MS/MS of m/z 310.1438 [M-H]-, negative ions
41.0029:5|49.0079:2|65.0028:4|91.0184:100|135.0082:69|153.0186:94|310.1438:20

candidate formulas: C14H21F4NO2 (+0.8 ppm), C12H26FN3OS2 (+3.0 ppm), C19H21NO3 (-3.4 ppm), C13H26ClNO5 (+3.6 ppm), C10H23FN5O3P (-3.8 ppm); 15 CHNOPSFCl formulas within 5 ppm
formula: C19H21NO3
fragments: 135.0082 C7H3O3-, 91.0184 C6H3O-, 65.0028 C4HO-, 41.0029 C2HO-
smiles: O=C(c1ccc(O)cc1O)N1CCCCC1Cc1ccccc1
instrument: Orbitrap ID-X
collision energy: stepped or merged NCE 20/30/60
